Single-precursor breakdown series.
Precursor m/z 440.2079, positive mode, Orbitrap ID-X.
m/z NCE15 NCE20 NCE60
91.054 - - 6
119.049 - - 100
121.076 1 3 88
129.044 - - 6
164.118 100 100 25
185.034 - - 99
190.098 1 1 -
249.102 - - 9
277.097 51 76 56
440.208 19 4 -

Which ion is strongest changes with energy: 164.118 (C9H14N3+) at the low end, 119.049 (C8H7O+) at the high end.
- How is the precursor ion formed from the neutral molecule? [M+H]+
- So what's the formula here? C26H25N5O2
- Give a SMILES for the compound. c1(C(=O)N2CCN(c3ccccn3)CC2)[nH]c2ccccc2c1NC(=O)c1cccc(C)c1
